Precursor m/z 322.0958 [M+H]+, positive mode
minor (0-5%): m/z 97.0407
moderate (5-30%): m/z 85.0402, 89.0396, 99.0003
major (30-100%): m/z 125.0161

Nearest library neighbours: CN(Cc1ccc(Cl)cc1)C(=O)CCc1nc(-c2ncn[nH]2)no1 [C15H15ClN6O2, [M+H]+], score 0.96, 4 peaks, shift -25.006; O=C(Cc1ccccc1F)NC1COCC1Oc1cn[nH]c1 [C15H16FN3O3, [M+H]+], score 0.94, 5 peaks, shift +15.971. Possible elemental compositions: C16H11F4N3 (-1.2 ppm), C15H16ClN3O3 (+1.6 ppm), C11H14F3N5OS (+4.4 ppm), C9H18ClF2N3O5 (-5.5 ppm), C11H22Cl2FNO4 (-7.7 ppm); 68 CHNOPSFCl formulas within 10 ppm. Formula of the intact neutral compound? C15H16ClN3O3. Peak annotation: 125.0161 C7H6Cl+; 89.0396 C7H5+; 85.0402 C3H5N2O+. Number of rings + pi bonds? 9. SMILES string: O=C(Cc1cccc(Cl)c1)NC1COCC1Oc1cn[nH]c1. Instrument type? Bruker timsTOF Pro 2. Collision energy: 60 eV. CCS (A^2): 167.2.
